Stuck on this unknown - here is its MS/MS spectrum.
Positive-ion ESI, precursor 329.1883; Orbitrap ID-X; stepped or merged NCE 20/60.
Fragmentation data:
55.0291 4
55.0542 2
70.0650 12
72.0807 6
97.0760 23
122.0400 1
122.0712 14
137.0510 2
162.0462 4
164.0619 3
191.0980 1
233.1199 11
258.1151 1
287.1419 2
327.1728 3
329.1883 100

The [M+H]+ assignment implies a neutral mass of 329.1883 - 1.0073 = 328.1810 Da.
We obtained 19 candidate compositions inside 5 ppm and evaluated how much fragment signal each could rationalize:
C10H29N6O2PS 0.0 ppm, 74%
C17H21FN6 -0.5 ppm, 100%
C9H25FN8O2S +1.5 ppm, 73%
C16H28N2O3S -3.2 ppm, 76%
C14H22F2N6O -3.9 ppm, 79%
The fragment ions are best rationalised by C17H21FN6 (delta -0.5 ppm, RDBE 10).
Top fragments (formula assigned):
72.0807 C4H10N+, loss of C13H12FN5
70.0650 C4H8N+, loss of C13H14FN5; pyrrolinium (proline/pyrrolidine immonium)
Output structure Fc1ccc(Nc2nc(N3CCCC3)nc(N3CCCC3)n2)cc1, formula C17H21FN6.
